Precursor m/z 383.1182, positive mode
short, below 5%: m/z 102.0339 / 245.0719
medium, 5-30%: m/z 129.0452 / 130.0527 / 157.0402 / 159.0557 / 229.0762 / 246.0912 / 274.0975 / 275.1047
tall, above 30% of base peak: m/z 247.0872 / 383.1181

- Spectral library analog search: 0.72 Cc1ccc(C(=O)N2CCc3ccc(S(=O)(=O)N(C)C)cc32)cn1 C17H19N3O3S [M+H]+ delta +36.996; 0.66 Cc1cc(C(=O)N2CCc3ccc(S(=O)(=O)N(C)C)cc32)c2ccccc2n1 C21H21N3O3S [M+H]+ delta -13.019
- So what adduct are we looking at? [M+H]+
- Formulas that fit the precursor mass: C15H27Cl2F3OS (-0.7 ppm), C13H17F3N4O6 (+2.4 ppm), C19H18N4O3S (+2.5 ppm), C23H20ClFO2 (-7.0 ppm), C18H17F3N2O4 (-8.2 ppm); 152 CHNOPSFCl formulas within 10 ppm
- Anyone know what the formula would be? C19H18N4O3S
- Determine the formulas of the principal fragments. 157.0402 C9H5N2O+; 130.0527 C8H6N2+; 129.0452 C8H5N2+
- Sum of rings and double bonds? 13
- In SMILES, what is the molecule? CN(C)S(=O)(=O)c1ccc2c(c1)N(C(=O)c1ccnc3ccncc13)CC2
- Instrument: Bruker timsTOF Pro 2
- Energy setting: stepped 20/40/60 eV
- Collision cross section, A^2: 186.2
